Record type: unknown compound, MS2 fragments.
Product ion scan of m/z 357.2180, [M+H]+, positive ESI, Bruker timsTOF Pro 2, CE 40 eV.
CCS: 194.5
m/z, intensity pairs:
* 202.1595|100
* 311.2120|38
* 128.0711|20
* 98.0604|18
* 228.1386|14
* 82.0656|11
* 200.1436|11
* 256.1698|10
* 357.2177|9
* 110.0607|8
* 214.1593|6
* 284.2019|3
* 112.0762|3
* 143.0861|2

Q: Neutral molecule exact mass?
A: 356.2100
Q: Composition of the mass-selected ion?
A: C21H29N2O3+
Q: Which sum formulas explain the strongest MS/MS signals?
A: 311.2120 C20H27N2O+; 256.1698 C17H22NO+; 228.1386 C15H18NO+; 202.1595 C14H20N+; 200.1436 C14H18N+; 128.0711 C6H10NO2+; 98.0604 C5H8NO+; 82.0656 C5H8N+
Q: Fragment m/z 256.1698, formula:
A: C17H22NO+
Q: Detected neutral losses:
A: CH2O2 (formic acid (or H2O + CO)) to 311.2120
Q: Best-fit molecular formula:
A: C21H28N2O3
Q: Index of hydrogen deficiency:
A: 9
Q: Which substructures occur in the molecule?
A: carboxylic acid; amide; secondary amine; benzene ring; piperidine
Q: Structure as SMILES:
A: N1(C(=O)C2CCC(C(=O)O)NC2)CCC2(CCc3ccccc3C2)CC1
Q: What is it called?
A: (2S,5S)-5-({3,4-dihydro-1H-spiro[naphthalene-2,4'-piperidin]-1'-yl}carbonyl)piperidine-2-carboxylic acid
